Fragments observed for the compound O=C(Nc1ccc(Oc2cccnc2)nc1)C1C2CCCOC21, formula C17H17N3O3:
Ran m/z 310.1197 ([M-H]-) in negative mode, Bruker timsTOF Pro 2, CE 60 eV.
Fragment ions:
HIGH [30-100%]:
108.033 [C5H4N2O-]
MID [5-30%]:
94.030 [C5H4NO-], 135.020 [C6H3N2O2-]
LOW [0-5%]:
69.035 [C4H5O-], 107.026 [C5H3N2O-], 119.024 [C6H3N2O-], 186.069 [C10H8N3O-]
